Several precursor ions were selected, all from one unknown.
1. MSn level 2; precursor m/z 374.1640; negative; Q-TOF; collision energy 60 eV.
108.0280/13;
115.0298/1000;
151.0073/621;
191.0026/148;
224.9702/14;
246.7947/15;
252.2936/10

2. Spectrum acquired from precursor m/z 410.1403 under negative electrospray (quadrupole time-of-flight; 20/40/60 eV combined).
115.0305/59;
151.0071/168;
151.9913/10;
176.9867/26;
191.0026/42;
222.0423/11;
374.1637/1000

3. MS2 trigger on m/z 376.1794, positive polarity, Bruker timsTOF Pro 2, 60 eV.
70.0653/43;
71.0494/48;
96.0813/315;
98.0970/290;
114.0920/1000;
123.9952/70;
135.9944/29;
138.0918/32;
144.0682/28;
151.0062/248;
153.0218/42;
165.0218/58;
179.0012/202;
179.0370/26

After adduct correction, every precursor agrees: 375.1713 from 374.1640 as [M-H]-; 375.1709 from 410.1403 as [M+Cl]-; 375.1721 from 376.1794 as [M+H]+.
Which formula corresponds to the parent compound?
C20H26ClN3O2
What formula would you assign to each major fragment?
from the [M-H]- precursor, 191.0026 C9H4ClN2O-, 151.0073 C7H4ClN2-, 115.0298 C7H3N2-
Inferred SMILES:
C(CN1CCC(OC2CCCC2)CC1)C(=O)Nc1ccc(C#N)c(Cl)c1
Name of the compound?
N-(3-chloro-4-cyanophenyl)-3-[4-(cyclopentyloxy)piperidin-1-yl]propanamide
